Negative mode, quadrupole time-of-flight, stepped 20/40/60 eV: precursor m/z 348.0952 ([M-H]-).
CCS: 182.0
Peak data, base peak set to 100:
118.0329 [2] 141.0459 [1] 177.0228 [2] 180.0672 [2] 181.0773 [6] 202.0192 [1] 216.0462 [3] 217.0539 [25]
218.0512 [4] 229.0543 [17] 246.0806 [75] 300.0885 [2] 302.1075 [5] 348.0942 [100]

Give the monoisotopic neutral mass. 349.1016. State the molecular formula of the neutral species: C17H20ClN3OS. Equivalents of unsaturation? 9. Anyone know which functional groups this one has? amide; thioether; benzene ring; pyrrolidine; imidazole; aryl chloride. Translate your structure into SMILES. CSC(C)C(=O)N1CCCC1c1nc(-c2ccccc2Cl)c[nH]1.
